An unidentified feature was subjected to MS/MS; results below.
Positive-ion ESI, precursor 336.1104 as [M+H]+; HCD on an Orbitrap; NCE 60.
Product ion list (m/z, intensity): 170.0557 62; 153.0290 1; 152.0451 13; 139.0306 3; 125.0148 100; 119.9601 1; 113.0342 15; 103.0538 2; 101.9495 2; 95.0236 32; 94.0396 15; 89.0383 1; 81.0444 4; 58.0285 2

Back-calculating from [M+H]+, 336.1104 - 1.0073 yields a neutral mass of 335.1031 Da.
With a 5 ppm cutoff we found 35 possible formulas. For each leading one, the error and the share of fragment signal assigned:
C15H18N3O4P -1.1 ppm, 99%
C16H18ClN3O3 -1.6 ppm, 99%
C12H19FN3O5P -4.5 ppm, 99%
Explained-intensity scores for C16H18ClN3O3 and C15H18N3O4P are indistinguishable; the molecular formula is C16H18ClN3O3 (-1.6 ppm, RDBE 9).
Explained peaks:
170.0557 C6H8N3O3+, loss of C10H11Cl
152.0451 C6H6N3O2+, loss of C10H13ClO
125.0148 C7H6Cl+, loss of C9H13N3O3; chlorobenzyl
113.0342 C4H5N2O2+, loss of C12H14ClNO
95.0236 C4H3N2O+, loss of C12H16ClNO2
94.0396 C4H4N3+, loss of C12H15ClO3
81.0444 C4H5N2+, loss of C12H14ClNO3
Output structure CC(C)(Cc1ccccc1Cl)NC(=O)Cn1ccc(C(=O)O)n1, formula C16H18ClN3O3.
